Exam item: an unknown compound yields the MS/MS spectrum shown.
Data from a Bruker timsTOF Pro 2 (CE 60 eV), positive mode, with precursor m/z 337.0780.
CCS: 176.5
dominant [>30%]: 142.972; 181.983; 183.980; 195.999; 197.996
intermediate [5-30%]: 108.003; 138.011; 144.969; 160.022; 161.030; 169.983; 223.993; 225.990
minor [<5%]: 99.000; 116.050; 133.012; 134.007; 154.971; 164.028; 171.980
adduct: [M+H]+
formula: C16H17ClN2O2S
groups: amide, lactam, thioether, benzene ring, aryl chloride
smiles: O=C1CCC2(C(=O)NC3CCCC3)Sc3ccc(Cl)cc3N12
